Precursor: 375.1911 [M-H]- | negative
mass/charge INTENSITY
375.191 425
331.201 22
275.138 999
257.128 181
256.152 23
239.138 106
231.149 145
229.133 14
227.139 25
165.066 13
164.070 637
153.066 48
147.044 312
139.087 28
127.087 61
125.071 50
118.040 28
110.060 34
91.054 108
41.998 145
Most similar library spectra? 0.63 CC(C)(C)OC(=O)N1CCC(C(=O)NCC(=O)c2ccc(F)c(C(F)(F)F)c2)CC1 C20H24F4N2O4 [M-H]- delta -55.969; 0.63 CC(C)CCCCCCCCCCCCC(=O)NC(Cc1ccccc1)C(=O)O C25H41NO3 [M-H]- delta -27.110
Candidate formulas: C11H27F3N8OS (+0.8 ppm), C14H29N6O4P (-1.1 ppm), C15H32Cl2F2N4 (+3.1 ppm), C20H28N2O5 (-3.8 ppm); 32 CHNOPSFCl formulas within 5 ppm
So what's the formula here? C20H28N2O5
Main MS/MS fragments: 275.138 C15H19N2O3-; 257.128 C15H17N2O2-; 231.149 C14H19N2O-; 164.070 C9H10NO2-; 147.044 C9H7O2-
Total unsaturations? 8
Translate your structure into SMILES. CC(C)(C)OC(=O)N1CCC(C(=O)NC(Cc2ccccc2)C(=O)O)CC1
Instrument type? Orbitrap ID-X
Which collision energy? NCE 30
